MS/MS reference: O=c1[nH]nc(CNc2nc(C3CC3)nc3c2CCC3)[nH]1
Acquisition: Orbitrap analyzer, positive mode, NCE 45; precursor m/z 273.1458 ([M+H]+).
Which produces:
{98.0345, 0.14};{109.0756, 0.12};{121.0756, 0.12};{159.0913, 0.14};{174.1023, 0.09};{176.1179, 1.00};{188.1179, 0.50};{273.1458, 0.26}
